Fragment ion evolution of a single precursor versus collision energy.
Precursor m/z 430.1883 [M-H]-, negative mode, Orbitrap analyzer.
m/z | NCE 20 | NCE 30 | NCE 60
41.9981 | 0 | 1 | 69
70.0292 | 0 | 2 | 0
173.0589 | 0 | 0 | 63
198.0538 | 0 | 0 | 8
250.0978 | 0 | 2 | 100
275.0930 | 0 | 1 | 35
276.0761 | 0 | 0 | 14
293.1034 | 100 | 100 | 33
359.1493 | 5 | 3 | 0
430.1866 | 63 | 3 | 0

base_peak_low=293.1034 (C16H13N4O2-); base_peak_high=250.0978 (C15H12N3O-)
1. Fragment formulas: 293.1034 C16H13N4O2-, 276.0761 C16H10N3O2-, 275.0930 C16H11N4O-, 250.0978 C15H12N3O-, 173.0589 C9H7N3O-, 41.9981 CNO-
2. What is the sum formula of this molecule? C24H25N5O3
3. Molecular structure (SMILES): C=CC(=O)N1CCCC(n2nc(-c3ccc(Oc4ccccc4)cc3)c(C(N)=O)c2N)C1
4. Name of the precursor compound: Btk inhibitor 2
